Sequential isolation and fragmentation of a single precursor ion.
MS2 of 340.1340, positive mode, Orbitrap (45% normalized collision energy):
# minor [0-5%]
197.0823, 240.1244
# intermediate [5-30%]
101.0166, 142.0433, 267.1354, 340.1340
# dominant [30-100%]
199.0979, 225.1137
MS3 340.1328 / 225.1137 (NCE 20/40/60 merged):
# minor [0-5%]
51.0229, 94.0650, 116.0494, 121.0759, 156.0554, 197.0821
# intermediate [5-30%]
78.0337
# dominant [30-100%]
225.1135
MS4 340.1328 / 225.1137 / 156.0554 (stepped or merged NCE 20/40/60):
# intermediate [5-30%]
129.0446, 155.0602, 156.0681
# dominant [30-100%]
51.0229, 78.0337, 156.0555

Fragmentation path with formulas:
C16H18N7S+, minus C3H5N3S gives C13H13N4+, minus C4H7N gives C9H6N3+
1. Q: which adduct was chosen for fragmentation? [M+H]+
2. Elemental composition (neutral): C16H17N7S
3. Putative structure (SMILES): c1ncccc1-c1ccc(N2CCN(c3nc(C)ns3)CC2)nn1
